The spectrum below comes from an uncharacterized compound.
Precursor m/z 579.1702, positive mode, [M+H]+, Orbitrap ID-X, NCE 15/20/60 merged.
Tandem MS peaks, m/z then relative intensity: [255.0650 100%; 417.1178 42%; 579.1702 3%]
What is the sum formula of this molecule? C27H30O14
Canonical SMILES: O=c1cc(-c2ccccc2)oc2cc(OC3OC(COC4OC(CO)C(O)C(O)C4O)C(O)C(O)C3O)cc(O)c12
Compound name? Chrysin 7-O-beta-gentiobioside
